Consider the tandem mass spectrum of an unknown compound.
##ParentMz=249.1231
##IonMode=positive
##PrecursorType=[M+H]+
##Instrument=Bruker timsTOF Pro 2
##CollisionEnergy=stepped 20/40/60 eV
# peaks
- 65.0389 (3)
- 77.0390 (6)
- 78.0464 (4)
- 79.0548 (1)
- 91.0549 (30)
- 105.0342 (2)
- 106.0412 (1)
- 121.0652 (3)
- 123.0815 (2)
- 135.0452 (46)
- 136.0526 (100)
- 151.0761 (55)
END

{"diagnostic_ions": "91.0549 = benzyl/tropylium; 77.0390 = phenyl", "formula": "C13H16N2O3", "rdbe": "7", "smiles": "COc1cccc(CNc2cc(C)on2)c1OC"}
